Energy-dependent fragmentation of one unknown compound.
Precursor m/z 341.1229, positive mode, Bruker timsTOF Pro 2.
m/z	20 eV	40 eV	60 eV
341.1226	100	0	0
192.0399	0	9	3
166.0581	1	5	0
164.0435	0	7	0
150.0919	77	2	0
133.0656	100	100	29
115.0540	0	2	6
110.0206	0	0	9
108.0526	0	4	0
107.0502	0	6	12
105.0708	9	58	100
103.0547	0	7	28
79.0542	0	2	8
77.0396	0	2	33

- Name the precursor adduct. [M+H]+
- For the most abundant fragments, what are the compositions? 103.0547 C8H7+
- Which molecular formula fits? C15H15F3N4O2
- Annotation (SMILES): C1c2ccccc2OCC1NC(=O)Nc1cnn(CC(F)(F)F)c1
